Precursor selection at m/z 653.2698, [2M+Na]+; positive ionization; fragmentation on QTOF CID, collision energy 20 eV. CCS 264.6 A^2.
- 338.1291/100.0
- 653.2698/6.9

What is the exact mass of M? 315.1394. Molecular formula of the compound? C14H19F2N3O3.
